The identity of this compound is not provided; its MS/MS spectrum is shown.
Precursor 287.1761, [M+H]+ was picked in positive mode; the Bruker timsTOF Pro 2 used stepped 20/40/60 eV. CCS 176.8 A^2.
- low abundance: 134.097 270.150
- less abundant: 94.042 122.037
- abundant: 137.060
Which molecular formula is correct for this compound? C17H22N2O2. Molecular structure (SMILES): COc1ccc(CNCc2cccc(N(C)C)c2)cc1O.
